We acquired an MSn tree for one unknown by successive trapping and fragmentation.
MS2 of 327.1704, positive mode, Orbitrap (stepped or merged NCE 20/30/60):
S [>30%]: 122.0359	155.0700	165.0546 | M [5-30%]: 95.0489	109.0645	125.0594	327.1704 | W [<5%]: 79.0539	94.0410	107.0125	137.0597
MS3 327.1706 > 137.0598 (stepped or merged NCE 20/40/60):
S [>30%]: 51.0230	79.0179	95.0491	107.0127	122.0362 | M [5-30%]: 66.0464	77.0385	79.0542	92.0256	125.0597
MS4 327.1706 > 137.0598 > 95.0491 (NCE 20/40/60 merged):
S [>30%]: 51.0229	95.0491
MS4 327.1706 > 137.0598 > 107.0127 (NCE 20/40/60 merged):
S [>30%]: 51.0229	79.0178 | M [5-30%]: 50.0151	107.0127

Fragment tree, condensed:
C19H23N2O3+ -(C11H14N2O)-> C8H9O2+ -(C2H2O)-> C6H7O+
C19H23N2O3+ -(C11H14N2O)-> C8H9O2+ -(C2H6)-> C6H3O2+
adduct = [M+H]+
formula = C19H22N2O3
name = 1-(3,5-dimethoxybenzoyl)-N-phenylpyrrolidin-3-amine
smiles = c1ccc(NC2CCN(C(=O)c3cc(OC)cc(OC)c3)C2)cc1
